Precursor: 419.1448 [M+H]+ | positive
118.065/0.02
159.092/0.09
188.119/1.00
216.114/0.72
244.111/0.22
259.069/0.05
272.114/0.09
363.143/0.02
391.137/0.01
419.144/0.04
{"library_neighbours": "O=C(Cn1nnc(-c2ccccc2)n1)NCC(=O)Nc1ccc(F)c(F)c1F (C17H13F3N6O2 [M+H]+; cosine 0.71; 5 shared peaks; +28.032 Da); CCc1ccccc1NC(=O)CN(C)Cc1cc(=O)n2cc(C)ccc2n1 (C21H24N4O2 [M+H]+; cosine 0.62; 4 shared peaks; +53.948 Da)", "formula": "C19H17F3N6O2", "fragments": "272.114 C13H14N5O2+; 259.069 C11H10F3N2O2+", "smiles": "O=C(NCC(=O)Nc1ccc(F)c(F)c1F)C(C)n1nnc(-c2ccc(C)cc2)n1", "instrument": "Bruker timsTOF Pro 2", "collision_energy": "20 eV", "ccs": "199.4"}
